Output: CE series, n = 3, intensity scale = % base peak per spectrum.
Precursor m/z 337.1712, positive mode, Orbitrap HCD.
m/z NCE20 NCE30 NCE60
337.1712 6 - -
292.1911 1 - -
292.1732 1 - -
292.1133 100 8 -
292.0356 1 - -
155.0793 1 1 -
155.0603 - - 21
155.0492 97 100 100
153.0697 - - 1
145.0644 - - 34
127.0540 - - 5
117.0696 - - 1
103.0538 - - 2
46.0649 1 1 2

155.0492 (C11H7O+) becomes the base peak at high energy, while 292.1133 (C19H15FNO+) holds that role at low energy.
Adduct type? [M+H]+. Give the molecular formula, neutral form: C21H21FN2O. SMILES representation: CN(C)C(CNC(=O)c1ccc2ccccc2c1)c1ccc(F)cc1.
